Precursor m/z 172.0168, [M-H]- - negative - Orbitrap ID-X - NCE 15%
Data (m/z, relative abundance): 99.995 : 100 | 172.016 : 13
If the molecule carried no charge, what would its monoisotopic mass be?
173.0244
Assigned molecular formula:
C7H8ClNO2
Peak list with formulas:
99.995 C4H3ClN-
Please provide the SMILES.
CCn1cc(Cl)cc1C(=O)O
